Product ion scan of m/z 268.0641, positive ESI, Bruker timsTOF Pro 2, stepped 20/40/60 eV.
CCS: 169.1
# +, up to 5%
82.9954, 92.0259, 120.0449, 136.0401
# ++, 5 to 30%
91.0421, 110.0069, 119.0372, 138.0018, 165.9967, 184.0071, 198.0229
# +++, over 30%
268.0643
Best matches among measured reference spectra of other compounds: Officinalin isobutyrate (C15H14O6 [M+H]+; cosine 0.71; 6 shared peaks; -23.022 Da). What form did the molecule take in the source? [M+H-CH3OH]+. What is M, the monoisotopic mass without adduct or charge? 299.0827. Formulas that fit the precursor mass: C11H11F2N5O3 (+0.1 ppm), C8H16Cl2FN7 (+0.7 ppm), C13H17NO5S (+1.0 ppm), C10H15F2NO7 (+4.6 ppm); 40 CHNOPSFCl formulas within 10 ppm. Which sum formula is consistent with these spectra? C13H17NO5S. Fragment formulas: 198.0229 C8H8NO3S+; 184.0071 C7H6NO3S+; 165.9967 C7H4NO2S+; 138.0018 C6H4NOS+; 136.0401 C7H6NO2+; 119.0372 C7H5NO+; 110.0069 C5H4NS+; 91.0421 C6H5N+. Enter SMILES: N(c1ccc(C(=O)OC)cc1)S(=O)(=O)CC1CCCO1. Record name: methyl 4-[(oxolan-2-yl)methanesulfonamido]benzoate.
